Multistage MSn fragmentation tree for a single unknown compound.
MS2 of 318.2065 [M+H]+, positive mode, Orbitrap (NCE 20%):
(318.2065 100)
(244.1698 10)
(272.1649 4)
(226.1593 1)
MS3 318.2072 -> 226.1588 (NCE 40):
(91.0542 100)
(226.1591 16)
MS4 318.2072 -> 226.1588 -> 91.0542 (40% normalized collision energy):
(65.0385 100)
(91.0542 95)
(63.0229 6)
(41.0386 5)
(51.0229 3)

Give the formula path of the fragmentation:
C19H28NO3+ -(C3H8O3)-> C16H20N+ -(C9H13N)-> C7H7+
{"formula": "C19H27NO3", "name": "ethyl 2-benzyl-6-hydroxyoctahydro-8a(1H)-isoquinolinecarboxylate", "smiles": "CCOC(=O)C12CCC(O)CC1CCN(Cc1ccccc1)C2"}
